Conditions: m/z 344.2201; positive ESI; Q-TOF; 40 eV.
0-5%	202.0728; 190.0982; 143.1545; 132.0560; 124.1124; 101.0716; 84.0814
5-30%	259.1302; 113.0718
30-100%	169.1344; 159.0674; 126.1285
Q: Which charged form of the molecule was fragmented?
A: [M+H]+
Q: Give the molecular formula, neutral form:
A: C17H25N7O
Q: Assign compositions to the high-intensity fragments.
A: 259.1302 C12H15N6O+; 169.1344 C9H17N2O+; 159.0674 C8H7N4+; 132.0560 C7H6N3+; 126.1285 C8H16N+; 113.0718 C5H9N2O+
Q: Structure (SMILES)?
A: c1ncn(-c2ncccc2CNC(=O)NC(C)CN2CCCCC2)n1
Q: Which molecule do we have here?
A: 3-[1-(piperidin-1-yl)propan-2-yl]-1-{[2-(1H-1,2,4-triazol-1-yl)pyridin-3-yl]methyl}urea
